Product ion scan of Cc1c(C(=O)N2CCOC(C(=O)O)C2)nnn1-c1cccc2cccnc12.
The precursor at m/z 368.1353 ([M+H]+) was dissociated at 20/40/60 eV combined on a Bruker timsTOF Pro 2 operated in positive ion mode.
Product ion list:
+++ [>30%]: 209.072	181.077	340.130	183.091	130.051 [C5H8NO3+]	128.050 [C9H6N+] | ++ [5-30%]: 368.136 [C18H18N5O4+]	227.082
Ion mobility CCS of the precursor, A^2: 184.5
